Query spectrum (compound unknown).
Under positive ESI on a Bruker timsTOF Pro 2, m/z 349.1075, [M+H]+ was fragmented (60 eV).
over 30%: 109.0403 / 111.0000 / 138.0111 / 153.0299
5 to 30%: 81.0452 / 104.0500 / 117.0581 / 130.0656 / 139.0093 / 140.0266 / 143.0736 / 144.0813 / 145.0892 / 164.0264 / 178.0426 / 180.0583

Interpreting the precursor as [M+H]+ gives M = 349.1075 - 1.0073, i.e. 348.1002 Da.
10 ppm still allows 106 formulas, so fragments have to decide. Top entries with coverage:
C12H18FN4O5P +1.0 ppm, 98%
C14H22ClN2O4P -1.0 ppm, 98%
C16H17ClN4O3 +3.8 ppm, 98%
Coverage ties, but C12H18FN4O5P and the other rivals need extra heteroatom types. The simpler C16H17ClN4O3 is right (+3.8 ppm; RDBE 10).
Consistent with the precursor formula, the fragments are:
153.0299 C6H5N2O3+, loss of C10H13ClN2
144.0813 C10H10N+, loss of C6H8ClN3O3
140.0266 C7H7ClN+, loss of C9H11N3O3
138.0111 C7H5ClN+, loss of C9H13N3O3
117.0581 C8H7N+, loss of C8H11ClN3O3
111.0000 C6H4Cl+, loss of C10H14N4O3
109.0403 C5H5N2O+, loss of C11H13ClN2O2
Fragment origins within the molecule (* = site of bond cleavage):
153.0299 *C(=O)c1cc(C(=O)O)nn1C
144.0813 *c1cccc(N2CCC(*)C2)c1
111.0000 *c1cccc(Cl)c1
The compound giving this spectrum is 5-{[1-(3-chlorophenyl)pyrrolidin-3-yl]carbamoyl}-1-methyl-1H-pyrazole-3-carboxylic acid, C16H17ClN4O3, SMILES c1ccc(N2CCC(NC(=O)c3cc(C(=O)O)nn3C)C2)cc1Cl.
Other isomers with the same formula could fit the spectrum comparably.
